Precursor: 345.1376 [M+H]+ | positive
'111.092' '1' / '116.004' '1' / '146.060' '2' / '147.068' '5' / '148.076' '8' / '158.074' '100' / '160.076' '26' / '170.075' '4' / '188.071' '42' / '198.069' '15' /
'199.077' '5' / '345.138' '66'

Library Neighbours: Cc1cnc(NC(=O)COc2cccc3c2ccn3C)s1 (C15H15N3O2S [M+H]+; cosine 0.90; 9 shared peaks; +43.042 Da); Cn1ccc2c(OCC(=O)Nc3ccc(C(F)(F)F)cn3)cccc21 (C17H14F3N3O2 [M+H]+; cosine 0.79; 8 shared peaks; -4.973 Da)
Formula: C17H20N4O2S
Smiles: O=C(COc1cccc2c1ccn2C)Nc1nnc(CC(C)C)s1
Instrument: Orbitrap ID-X
Collision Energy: 20% (normalized)
